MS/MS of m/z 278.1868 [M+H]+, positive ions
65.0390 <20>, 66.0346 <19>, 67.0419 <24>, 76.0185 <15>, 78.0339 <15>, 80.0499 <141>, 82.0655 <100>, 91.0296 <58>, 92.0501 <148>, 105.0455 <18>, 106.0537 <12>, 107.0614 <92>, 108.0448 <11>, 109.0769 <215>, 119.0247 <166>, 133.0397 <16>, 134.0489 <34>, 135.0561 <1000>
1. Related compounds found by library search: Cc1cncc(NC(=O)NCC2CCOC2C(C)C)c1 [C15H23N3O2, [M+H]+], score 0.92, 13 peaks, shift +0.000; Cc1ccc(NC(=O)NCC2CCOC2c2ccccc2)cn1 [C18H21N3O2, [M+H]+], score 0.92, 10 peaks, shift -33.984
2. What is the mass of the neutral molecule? 277.1790
3. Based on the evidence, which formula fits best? C15H23N3O2
4. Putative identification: 1-(6-methylpyridin-3-yl)-3-{[2-(propan-2-yl)oxolan-3-yl]methyl}urea
5. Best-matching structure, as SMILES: c1(NC(=O)NCC2CCOC2C(C)C)ccc(C)nc1
6. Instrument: Bruker timsTOF Pro 2
7. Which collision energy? 60 eV
8. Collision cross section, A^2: 174.1
